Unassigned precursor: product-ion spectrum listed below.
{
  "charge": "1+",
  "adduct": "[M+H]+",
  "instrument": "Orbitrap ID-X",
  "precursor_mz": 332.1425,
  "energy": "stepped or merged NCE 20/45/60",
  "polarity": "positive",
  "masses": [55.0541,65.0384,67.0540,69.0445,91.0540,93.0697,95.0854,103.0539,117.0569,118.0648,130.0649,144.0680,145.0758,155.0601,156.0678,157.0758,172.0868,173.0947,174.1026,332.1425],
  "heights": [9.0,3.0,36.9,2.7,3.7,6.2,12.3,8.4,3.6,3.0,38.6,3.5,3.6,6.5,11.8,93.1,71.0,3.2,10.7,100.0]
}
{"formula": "C17H21N3O2S", "smiles": "O=S(=O)(CC1CC2(CC2)C1)NCc1ccccc1-n1ccnc1"}
